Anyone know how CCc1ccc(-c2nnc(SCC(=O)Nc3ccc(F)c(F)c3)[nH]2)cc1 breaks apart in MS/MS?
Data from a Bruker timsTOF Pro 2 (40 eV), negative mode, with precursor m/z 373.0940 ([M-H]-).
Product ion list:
#ProductMz,RelativeIntensity
299.1135,0.69
284.0891,0.05
244.0559,0.51
218.0769,0.11
216.0607,0.66
204.0603,1.00
203.0534,0.41
188.0547,0.08
179.9924,0.05
175.0466,0.23
172.0883,0.13
167.0186,0.04
153.0270,0.03
130.0653,0.04
128.0313,0.13
84.9872,0.04
